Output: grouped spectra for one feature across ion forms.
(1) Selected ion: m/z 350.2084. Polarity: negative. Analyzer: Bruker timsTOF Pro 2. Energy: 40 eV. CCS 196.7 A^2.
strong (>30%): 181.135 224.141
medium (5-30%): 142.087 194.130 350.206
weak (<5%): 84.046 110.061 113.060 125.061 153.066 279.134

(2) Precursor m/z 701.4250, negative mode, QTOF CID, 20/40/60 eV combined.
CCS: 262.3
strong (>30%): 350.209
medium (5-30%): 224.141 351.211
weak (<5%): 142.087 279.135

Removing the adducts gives 351.2157 from 350.2084 as [M-H]-; 351.2161 from 701.4250 as [2M-H]-.
Q: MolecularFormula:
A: C18H29N3O4
Q: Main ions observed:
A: from the [2M-H]- precursor, 350.209 C18H28N3O4-, 224.141 C11H18N3O2-
Q: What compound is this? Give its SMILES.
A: O=C(O)C(CNC(=O)C1CCCN(C(=O)N2CCCC2)C1)CC1CC1
